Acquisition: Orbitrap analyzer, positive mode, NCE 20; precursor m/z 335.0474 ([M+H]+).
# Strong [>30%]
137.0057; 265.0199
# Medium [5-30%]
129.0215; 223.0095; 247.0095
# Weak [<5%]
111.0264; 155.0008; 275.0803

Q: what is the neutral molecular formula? C13H11ClN6OS
Annotated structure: O=C(CC(c1ccsc1)n1cnnn1)Nc1ccc(Cl)cn1
